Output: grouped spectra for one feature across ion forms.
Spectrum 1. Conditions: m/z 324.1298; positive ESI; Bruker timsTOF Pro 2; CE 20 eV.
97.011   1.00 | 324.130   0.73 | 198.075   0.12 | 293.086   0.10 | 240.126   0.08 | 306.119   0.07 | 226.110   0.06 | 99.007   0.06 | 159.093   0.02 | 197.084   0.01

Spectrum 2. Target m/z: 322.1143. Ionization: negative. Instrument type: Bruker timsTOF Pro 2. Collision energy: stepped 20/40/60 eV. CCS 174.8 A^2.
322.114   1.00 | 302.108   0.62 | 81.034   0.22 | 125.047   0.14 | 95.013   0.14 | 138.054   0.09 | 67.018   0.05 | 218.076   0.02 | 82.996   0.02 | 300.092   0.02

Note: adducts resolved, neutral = 323.1225 from 324.1298 as [M+H]+, 323.1216 from 322.1143 as [M-H]-.
Give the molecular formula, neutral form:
C14H18FN5OS
Identify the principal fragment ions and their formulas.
from the [M+H]+ precursor, 306.119 C14H17FN5S+, 293.086 C13H14FN4OS+, 240.126 C10H15FN5O+, 198.075 C10H13FNS+, 97.011 C5H5S+
Any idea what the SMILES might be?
CN(CC1CC(F)CN1Cc1cccs1)C(=O)c1nc[nH]n1
Compound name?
N-{[(2S,4S)-4-fluoro-1-[(thiophen-2-yl)methyl]pyrrolidin-2-yl]methyl}-N-methyl-1H-1,2,4-triazole-3-carboxamide
